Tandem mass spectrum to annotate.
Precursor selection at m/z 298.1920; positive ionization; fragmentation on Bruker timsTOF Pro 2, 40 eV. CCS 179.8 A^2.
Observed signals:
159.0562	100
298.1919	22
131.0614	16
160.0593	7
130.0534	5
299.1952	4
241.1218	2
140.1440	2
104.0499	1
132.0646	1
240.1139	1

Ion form [M+H]+; neutral M computed as 298.1920 - 1.0073 = 297.1847.
Candidate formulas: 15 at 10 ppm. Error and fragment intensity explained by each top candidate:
C10H25ClFN7 +1.1 ppm, 75%
C18H23N3O +2.1 ppm, 91%
C8H24FN9S -4.1 ppm, 5%
C13H23F4N3 +6.4 ppm, 75%
C11H20FN9 +7.2 ppm, 20%
Looks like C18H23N3O is the answer: fragments fit, +2.1 ppm, RDBE 9.
With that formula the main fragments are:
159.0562 C9H7N2O+, loss of C9H17N
131.0614 C8H7N2+, loss of C10H17NO
130.0534 C8H6N2+, loss of C10H18NO
Hence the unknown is CC(C)(C)C1CCN(C(=O)c2ccnc3ccncc23)CC1, corresponding to C18H23N3O.
